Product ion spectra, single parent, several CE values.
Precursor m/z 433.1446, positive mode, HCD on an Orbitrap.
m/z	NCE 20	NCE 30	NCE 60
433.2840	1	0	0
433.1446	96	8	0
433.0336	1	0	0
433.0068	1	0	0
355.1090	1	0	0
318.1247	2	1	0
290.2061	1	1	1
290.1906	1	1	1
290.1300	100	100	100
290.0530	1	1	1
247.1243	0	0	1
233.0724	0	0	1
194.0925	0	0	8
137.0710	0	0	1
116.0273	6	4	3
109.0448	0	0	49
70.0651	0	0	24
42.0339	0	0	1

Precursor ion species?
[M+H]+
Suggest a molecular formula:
C19H21FN6O3S
Putative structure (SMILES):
N1(CC(=O)Nc2nnc(C)s2)CCC2(CC1)NC(=O)N(Cc1ccc(F)cc1)C2=O
